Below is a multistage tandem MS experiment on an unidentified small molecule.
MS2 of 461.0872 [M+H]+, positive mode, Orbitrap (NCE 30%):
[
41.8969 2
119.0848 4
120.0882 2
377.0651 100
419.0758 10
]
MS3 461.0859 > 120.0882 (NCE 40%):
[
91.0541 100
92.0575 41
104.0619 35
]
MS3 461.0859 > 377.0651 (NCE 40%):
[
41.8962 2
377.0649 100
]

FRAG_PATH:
C25H17O9+ -(C4H4O2)-> C21H13O7+
{"formula": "C25H16O9", "class": "Organoheterocyclic compounds > Benzopyrans > 1-benzopyrans", "smiles": "CC(=O)Oc1ccc2c(c1)Oc1cc(OC(C)=O)ccc1C21OC(=O)c2ccc(C(=O)O)cc21", "name": "6-Carboxyfluorescein diacetate"}
